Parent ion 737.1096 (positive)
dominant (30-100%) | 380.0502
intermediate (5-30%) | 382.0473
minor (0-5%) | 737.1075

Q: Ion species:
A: [2M+Na]+
Q: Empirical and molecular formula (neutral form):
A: C17H15N3O2S2
Q: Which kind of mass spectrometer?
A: Bruker timsTOF Pro 2
Q: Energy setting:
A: 20 eV
Q: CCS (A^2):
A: 246.2
